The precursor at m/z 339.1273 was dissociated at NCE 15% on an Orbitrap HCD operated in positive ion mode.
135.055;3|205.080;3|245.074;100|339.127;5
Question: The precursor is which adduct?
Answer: [M+H]+
Question: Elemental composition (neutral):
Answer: C18H18N4OS
Question: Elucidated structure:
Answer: Cc1nc(SCC(=O)Nc2ccccn2)n(-c2ccccc2)c1C
